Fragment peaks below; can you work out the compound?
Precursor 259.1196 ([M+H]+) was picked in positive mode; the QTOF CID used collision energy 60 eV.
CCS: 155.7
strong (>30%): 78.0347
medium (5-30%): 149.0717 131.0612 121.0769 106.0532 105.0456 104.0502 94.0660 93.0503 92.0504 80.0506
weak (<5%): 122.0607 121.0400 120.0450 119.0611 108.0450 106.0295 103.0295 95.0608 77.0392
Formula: C13H14N4O2
Smiles: CN(C)c1ncccc1C(=O)Nc1ncccc1O
Name: 2-(dimethylamino)-N-(3-hydroxypyridin-2-yl)pyridine-3-carboxamide
